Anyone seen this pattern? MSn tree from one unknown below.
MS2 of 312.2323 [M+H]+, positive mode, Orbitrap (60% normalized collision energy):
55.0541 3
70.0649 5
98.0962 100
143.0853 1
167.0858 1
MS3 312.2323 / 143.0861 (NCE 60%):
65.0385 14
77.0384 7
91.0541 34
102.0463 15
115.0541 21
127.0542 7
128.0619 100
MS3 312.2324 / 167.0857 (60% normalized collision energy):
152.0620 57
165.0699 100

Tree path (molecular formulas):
C21H30NO+, minus C10H19NO gives C11H11+
C21H30NO+, minus C8H19NO gives C13H11+
Suggest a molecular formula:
C21H29NO
Resolved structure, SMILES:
OC(CCN1CCCCC1)(c1ccccc1)C1CC2C=CC1C2
Record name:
biperiden
